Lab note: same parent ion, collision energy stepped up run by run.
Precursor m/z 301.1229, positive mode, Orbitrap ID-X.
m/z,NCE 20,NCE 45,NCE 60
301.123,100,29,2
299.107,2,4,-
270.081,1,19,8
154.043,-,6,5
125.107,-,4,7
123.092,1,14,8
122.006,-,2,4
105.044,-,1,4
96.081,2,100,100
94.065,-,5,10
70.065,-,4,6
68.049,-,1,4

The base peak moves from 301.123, C14H17N6S+, at the lowest energy to 96.081, C6H10N+, at the highest.
Question: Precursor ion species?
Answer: [M+H]+
Question: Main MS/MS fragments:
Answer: 270.081 C13H12N5S+; 96.081 C6H10N+
Question: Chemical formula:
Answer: C14H16N6S
Question: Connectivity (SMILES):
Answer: CN1CCC(c2nnc3sc(-c4ccncc4)nn23)CC1
